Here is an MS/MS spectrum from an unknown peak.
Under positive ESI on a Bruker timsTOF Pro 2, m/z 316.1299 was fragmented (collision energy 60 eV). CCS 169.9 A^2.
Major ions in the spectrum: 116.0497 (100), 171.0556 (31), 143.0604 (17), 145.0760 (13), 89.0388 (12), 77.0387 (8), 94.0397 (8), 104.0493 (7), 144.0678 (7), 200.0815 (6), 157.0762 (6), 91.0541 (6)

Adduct [M+H]+ -> M = 316.1299 - 1.0073 = 315.1226 Da
My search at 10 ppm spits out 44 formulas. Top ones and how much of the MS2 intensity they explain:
C17H13N7 -2.0 ppm, 100%
C16H17N3O4 +2.3 ppm, 100%
C14H14FN7O -5.6 ppm, 100%
C9H14FN9O3 +7.2 ppm, 100%
C16H18ClN5 -7.8 ppm, 100%
On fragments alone C16H17N3O4 and C17H13N7 are a draw. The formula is C16H17N3O4 (+2.3 ppm, RDBE 10).
Major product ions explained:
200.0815 C11H10N3O+, loss of C5H8O3
171.0556 C10H7N2O+, loss of C6H11NO3
145.0760 C9H9N2+, loss of C7H9NO4
143.0604 C9H7N2+, loss of C7H11NO4
94.0397 C4H4N3+, loss of C12H14O4
77.0387 C6H5+, loss of C10H13N3O4; phenyl
The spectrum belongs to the C16H17N3O4 compound O=C(O)CC1CN(C(=O)c2cncn2-c2ccccc2)CCO1.
